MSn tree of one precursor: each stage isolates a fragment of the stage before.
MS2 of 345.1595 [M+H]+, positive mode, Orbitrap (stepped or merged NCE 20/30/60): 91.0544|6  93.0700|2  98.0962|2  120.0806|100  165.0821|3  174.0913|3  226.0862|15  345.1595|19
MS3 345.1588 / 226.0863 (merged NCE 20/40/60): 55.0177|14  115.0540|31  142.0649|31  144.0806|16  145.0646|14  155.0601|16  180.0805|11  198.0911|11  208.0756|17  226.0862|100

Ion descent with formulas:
C22H21N2O2+, minus C8H9N gives C14H12NO2+
Formula: C22H20N2O2
Structure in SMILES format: c1cccc2cc(NC(=O)C3CC(=O)N(c4ccccc4C)C3)ccc12
